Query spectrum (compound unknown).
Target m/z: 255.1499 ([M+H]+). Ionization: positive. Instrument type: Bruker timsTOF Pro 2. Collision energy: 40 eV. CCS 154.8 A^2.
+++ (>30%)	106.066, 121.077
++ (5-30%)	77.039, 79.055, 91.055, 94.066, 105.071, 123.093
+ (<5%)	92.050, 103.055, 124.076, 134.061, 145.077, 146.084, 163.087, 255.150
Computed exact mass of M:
254.1419
Calculated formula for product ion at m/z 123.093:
C7H11N2+
Formula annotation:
C16H18N2O
Rings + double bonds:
9
Enter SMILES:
Cc1ccc(CNC(=O)CCc2ccccc2)cn1
